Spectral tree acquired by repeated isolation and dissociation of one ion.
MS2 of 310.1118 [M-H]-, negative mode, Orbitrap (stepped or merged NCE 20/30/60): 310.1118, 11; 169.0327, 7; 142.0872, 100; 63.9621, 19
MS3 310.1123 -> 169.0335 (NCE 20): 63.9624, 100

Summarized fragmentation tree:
C15H20NO4S- -(C7H11NO2)-> C8H9O2S-
Molecular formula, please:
C15H21NO4S
Deduced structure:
CCC1(C(=O)O)CCCN1S(=O)(=O)Cc1cccc(C)c1
